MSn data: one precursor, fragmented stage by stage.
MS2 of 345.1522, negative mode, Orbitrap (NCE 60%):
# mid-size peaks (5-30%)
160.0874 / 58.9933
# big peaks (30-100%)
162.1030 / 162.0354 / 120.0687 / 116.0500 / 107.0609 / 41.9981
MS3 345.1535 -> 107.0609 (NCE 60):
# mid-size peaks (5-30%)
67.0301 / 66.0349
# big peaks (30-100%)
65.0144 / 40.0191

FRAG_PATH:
C18H19F2N4O- -(C12H12F2N2O)-> C6H7N2-
ADDUCT	[M-H]-
FORMULA	C18H20F2N4O
SMILES	c1(C(NC(=O)N2CCn3nc(C4CC4)cc3C2)C(F)F)ccccc1
